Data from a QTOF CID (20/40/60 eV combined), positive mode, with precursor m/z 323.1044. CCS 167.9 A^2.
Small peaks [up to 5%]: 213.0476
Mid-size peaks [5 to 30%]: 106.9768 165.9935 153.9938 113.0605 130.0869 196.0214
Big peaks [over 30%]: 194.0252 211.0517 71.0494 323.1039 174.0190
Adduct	[M+H]+
Formula	C13H17F3N2O2S
Precursor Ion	C13H18F3N2O2S+
Fragments	211.0517 C7H10F3N2S+, 194.0252 C7H7F3NS+, 165.9935 C5H3F3NS+, 153.9938 C4H3F3NS+, 71.0494 C4H7O+
Smiles	CCC(NC(=O)CC1CCCO1)c1nc(C(F)(F)F)cs1
